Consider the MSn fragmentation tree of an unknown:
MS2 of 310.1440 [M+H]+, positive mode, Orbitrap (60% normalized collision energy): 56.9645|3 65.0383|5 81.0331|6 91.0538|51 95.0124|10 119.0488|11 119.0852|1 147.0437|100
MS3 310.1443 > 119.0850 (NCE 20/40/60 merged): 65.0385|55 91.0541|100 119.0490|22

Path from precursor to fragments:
C19H20NO3+ -(C10H9NO3)-> C9H11+
- Elemental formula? C19H19NO3
- Molecular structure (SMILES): CCC(C(=O)NCc1ccc(-c2ccoc2)o1)c1ccccc1
